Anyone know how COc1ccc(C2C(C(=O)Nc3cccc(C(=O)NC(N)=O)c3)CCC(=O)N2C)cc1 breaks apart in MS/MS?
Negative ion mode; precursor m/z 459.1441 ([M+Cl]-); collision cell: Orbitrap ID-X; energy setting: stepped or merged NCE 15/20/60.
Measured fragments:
{41.9980, 10%} CNO-,
{84.0449, 26%} C4H6NO-,
{126.0555, 15%} C6H8NO2-,
{135.0557, 55%} C7H7N2O-,
{145.0653, 4%} C10H9O-,
{161.0349, 24%} C8H5N2O2-,
{202.0867, 10%} C12H12NO2-,
{279.0757, 4%},
{295.1086, 4%} C17H15N2O3-,
{380.1629, 46%} C21H22N3O4-,
{406.1429, 9%},
{423.1685, 100%} C22H23N4O5-
